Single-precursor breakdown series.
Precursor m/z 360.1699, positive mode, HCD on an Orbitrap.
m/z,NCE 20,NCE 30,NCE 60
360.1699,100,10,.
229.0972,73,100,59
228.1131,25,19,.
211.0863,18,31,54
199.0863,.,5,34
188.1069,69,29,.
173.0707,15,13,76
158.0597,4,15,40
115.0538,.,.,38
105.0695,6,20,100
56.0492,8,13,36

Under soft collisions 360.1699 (C22H22N3O2+) leads; under hard collisions 105.0695 (C8H9+) leads.
ADDUCT: [M+H]+
FRAGMENTS: 228.1131 C13H14N3O+; 211.0863 C13H11N2O+; 199.0863 C12H11N2O+; 188.1069 C12H14NO+; 173.0707 C10H9N2O+; 158.0597 C10H8NO+; 115.0538 C9H7+; 105.0695 C8H9+
FORMULA: C22H21N3O2
SMILES: Cc1ccccc1CC(=O)N1CC(n2nc(-c3ccccc3)ccc2=O)C1
